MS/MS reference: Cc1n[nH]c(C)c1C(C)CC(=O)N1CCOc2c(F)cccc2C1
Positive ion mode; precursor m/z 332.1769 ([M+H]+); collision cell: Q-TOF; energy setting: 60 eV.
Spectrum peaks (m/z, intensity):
125.0403|6.9[C7H6FO+] 123.0924|100.0 108.0691|2.7 97.0766|4.3[C5H9N2+] 82.0661|6.9[C5H8N+] 80.0506|4.0 77.0394|2.6 67.0426|3.4[C4H5N+]
